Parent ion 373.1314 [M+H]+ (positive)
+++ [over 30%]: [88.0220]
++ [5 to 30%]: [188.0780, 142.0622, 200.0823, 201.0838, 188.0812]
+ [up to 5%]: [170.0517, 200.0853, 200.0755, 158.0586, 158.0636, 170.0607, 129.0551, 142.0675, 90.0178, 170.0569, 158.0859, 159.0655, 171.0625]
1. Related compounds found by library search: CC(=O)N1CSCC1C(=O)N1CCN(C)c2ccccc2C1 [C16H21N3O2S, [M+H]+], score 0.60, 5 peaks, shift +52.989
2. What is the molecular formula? C18H20N4O3S
3. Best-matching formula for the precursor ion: C18H21N4O3S+
4. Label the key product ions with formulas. 200.0823 C11H10N3O+; 188.0812 C10H10N3O+; 170.0517 C7H10N2OS+; 88.0220 C3H6NS+
5. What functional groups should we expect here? amide; thioether; benzene ring; pyrimidine
6. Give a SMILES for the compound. S1CC(C(=O)Nc2ccc(Oc3ncccn3)cc2)N(C(=O)CCC)C1
7. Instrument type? Bruker timsTOF Pro 2
8. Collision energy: 40 eV
9. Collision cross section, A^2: 270.7
